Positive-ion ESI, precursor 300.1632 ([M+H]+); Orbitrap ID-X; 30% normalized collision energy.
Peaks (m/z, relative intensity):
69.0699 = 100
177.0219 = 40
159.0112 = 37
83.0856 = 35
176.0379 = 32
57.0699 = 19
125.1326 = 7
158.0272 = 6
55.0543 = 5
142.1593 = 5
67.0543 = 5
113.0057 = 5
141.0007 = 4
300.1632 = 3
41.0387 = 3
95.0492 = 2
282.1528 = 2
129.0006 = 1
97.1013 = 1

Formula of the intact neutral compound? C15H25NO3S. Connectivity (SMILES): CCC(NC(=O)CC1C=CS(=O)(=O)C1)C1CCCCC1.
